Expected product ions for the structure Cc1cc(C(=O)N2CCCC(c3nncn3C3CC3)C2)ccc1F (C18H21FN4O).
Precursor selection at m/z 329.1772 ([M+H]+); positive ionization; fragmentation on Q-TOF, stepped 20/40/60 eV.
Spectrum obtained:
[83.0291, 88] / [109.0452, 570] <C7H6F+> / [137.0402, 1000] <C8H6FO+> / [176.1188, 38] <C10H14N3+> / [329.1780, 839] <C18H22FN4O+>
CCS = 178.7
